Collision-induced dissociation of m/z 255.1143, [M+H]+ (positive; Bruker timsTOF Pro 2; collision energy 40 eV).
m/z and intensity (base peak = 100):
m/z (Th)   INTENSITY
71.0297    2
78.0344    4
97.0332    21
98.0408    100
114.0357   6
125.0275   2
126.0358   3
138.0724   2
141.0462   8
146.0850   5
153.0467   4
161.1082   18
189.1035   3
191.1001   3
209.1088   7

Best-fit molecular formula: C12H15FN2O3. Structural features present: carboxylic acid; amide; pyridine; aryl fluoride. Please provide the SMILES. CCC(C)C(NC(=O)c1ccncc1F)C(=O)O. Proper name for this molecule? (2S,3S)-2-[(3-fluoropyridin-4-yl)formamido]-3-methylpentanoic acid.
